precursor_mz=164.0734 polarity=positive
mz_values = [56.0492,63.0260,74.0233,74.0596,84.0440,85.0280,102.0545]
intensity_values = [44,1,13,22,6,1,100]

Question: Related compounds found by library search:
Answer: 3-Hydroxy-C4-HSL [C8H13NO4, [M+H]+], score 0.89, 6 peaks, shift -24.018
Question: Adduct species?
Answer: [M]+
Question: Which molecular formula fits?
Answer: C6H14NO2S+
Question: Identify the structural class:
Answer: Carboxylic acids and derivatives / Amino acids, peptides, and analogues
Question: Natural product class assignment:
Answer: Amino acids and Peptides; Small peptides
Question: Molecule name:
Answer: S-Methyl-L-methionine
Question: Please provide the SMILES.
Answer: C[S+](C)CCC(N)C(=O)O
Question: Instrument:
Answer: Orbitrap ID-X
Question: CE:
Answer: NCE 20
